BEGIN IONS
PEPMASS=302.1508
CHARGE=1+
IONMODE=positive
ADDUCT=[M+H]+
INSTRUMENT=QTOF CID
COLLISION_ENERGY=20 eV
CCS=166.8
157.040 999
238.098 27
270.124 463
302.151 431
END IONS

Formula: C16H19N3O3
Groups: amide; methoxy; benzene ring; pyrrolidine
Smiles: COCC1CC(OC)CN1C(=O)c1cccc2nccnc12
Name: 5-[(2S,4S)-4-methoxy-2-(methoxymethyl)pyrrolidine-1-carbonyl]quinoxaline
